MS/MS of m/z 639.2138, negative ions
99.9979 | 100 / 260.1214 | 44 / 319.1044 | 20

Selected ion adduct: [2M-H]-
Based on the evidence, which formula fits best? C15H17FN4OS
Give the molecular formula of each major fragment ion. 99.9979 C2H2N3S-
Total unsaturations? 9
Deduced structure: O=C(NCC1(c2ccc(F)cc2)CCCC1)Nc1nncs1
Name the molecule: 3-{[1-(4-fluorophenyl)cyclopentyl]methyl}-1-(1,3,4-thiadiazol-2-yl)urea
Which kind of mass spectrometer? Bruker timsTOF Pro 2
Energy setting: 60 eV
CCS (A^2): 241.3
